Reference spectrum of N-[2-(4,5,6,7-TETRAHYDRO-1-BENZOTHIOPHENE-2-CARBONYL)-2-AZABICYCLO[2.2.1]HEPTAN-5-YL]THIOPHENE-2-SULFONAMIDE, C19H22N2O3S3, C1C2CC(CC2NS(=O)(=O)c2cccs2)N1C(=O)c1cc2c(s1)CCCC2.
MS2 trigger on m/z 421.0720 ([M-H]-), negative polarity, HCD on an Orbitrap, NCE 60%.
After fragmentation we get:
(41.9979,27)
(63.9617,100)
(64.9695,13)
(77.9647,13)
(80.0498,28)
(82.9953,98)
(96.9983,22)
(133.0107,2)
(137.0419,15)
(146.9568,52)
(161.9676,36)
(180.0473,2)
(187.9831,12)
(228.0142,15)
(232.0782,4)
(421.0696,3)
